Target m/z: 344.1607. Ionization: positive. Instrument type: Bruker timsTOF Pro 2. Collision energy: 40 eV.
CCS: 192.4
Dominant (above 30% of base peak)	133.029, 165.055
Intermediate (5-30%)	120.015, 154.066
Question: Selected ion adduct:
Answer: [M+H]+
Question: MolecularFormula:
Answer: C18H21N3O4
Question: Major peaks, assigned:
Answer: 165.055 C9H9O3+; 133.029 C8H5O2+
Question: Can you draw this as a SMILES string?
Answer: c1(CNC(=O)c2ccn(C3CCCC3)n2)ccc(OC)c(C(=O)O)c1
